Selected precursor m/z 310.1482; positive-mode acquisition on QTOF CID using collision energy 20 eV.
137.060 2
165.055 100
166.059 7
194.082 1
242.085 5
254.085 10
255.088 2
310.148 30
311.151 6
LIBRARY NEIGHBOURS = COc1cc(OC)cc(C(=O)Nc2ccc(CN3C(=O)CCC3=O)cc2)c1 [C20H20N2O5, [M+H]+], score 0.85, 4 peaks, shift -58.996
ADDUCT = [M+H]+
FORMULA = C16H23NO3S
FRAGMENTS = 254.085 C12H16NO3S+, 242.085 C11H16NO3S+, 165.055 C9H9O3+
SMILES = O(C)c1cc(OC)cc(C(=O)N2CCSC(C)(C)CC2)c1
